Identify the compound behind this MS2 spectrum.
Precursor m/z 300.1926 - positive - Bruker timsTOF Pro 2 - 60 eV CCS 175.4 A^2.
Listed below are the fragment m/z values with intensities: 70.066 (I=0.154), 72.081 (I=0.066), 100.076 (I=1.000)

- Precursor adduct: [M+H]+
- Which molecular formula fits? C14H25N3O4
- Enter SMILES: CCC(C(=O)O)N1CCN(C(=O)CN2CCOCC2)CC1
